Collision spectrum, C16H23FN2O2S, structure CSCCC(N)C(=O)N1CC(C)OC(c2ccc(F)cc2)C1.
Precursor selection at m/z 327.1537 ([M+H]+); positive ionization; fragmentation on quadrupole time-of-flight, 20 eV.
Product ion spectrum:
104.053|1.000 C4H10NS+
178.103|0.048 C11H13FN+
196.114|0.672 C11H15FNO+
224.109|0.125 C12H15FNO2+
279.151|0.392 C15H20FN2O2+
310.127|0.026 C16H21FNO2S+
327.153|0.325 C16H24FN2O2S+
CCS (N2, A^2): 177.2
